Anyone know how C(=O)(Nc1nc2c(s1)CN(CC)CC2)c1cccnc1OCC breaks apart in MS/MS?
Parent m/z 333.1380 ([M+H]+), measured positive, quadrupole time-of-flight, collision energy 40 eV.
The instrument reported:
[
* 94.029,17
* 106.065,8
* 122.024,100
* 122.060,3
* 124.040,5
* 132.044,3
* 150.056,76
]
